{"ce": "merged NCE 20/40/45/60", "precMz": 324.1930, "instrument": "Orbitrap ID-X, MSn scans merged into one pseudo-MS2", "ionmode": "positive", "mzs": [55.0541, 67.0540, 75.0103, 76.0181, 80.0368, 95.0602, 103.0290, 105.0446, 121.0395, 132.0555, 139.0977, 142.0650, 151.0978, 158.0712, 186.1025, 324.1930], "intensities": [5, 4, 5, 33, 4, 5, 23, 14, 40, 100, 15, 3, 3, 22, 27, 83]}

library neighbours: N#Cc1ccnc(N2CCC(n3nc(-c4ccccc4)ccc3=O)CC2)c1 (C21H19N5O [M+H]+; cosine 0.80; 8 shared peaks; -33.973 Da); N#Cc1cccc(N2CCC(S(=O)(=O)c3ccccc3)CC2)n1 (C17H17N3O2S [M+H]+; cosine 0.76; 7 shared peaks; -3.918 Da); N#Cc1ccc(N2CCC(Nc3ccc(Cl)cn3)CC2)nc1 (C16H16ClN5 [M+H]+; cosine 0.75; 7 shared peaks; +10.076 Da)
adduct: [M+H]+
formula: C17H21N7
rdbe: 11
groups: nitrile, pyridine, piperidine, pyrimidine
smiles: C1CC(Nc2cc(N(C)C)ncn2)CCN1c1cc(C#N)ccn1
